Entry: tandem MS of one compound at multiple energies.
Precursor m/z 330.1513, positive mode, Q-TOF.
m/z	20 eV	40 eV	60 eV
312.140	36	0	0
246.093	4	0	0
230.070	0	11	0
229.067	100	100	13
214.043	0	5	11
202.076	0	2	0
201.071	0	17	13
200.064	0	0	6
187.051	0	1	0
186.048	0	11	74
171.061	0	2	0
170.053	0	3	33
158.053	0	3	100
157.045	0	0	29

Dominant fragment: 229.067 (C14H10FO2+) at low energy, 158.053 (C11H7F+) at high energy.
Which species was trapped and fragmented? [M+H]+. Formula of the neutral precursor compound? C19H20FNO3. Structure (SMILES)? COc1ccc(-c2ccc(C(=O)NCC3(CO)CC3)c(F)c2)cc1. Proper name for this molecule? 3-fluoro-N-{[1-(hydroxymethyl)cyclopropyl]methyl}-4'-methoxy-[1,1'-biphenyl]-4-carboxamide.
